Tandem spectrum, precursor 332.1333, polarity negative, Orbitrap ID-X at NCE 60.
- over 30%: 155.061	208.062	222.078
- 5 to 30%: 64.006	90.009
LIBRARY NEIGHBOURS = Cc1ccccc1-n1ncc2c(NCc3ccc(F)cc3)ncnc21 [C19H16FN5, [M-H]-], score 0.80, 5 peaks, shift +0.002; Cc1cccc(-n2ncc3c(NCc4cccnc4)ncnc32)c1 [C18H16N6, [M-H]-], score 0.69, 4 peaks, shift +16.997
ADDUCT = [M-H]-
NEUTRAL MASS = 333.1408
FORMULA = C18H21ClFN3
FRAGMENTS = 64.006 C3N2-
SMILES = Cc1cnn(C2CC3CCC(C2)N3Cc2c(F)cccc2Cl)c1
